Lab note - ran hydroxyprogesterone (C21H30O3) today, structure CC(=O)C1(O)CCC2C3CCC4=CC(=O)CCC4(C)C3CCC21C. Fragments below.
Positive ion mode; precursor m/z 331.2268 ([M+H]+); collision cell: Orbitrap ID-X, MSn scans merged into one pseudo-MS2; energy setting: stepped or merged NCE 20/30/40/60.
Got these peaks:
41.039; 92 [C3H5+] | 43.018; 216 [C2H3O+] | 53.039; 105 [C4H5+] | 79.054; 178 [C6H7+] | 81.070; 177 [C6H9+] | 97.065; 999 [C6H9O+] | 105.070; 73 [C8H9+] | 109.065; 759 [C7H9O+] | 115.054; 88 [C9H7+] | 123.080; 97 [C8H11O+] | 253.195; 196 [C19H25+] | 271.205; 123 [C19H27O+] | 295.206; 86 [C21H27O+] | 313.216; 172 [C21H29O2+] | 331.226; 801 [C21H31O3+]
